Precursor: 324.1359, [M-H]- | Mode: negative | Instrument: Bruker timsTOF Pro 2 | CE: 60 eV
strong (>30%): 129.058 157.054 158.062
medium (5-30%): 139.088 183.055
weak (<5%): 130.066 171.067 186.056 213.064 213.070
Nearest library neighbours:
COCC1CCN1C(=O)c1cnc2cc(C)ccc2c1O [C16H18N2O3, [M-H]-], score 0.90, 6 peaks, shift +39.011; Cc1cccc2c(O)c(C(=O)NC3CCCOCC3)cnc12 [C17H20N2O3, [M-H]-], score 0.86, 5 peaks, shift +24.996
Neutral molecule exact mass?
325.1426
Formula:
C18H19N3O3
Proposed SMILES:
Cc1cccc2c(O)c(C(=O)N3CCCC4C(=O)NCC43)cnc12
Q: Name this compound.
(4aR,7aS)-1-(4-hydroxy-8-methylquinoline-3-carbonyl)-octahydro-1H-pyrrolo[3,4-b]pyridin-5-one
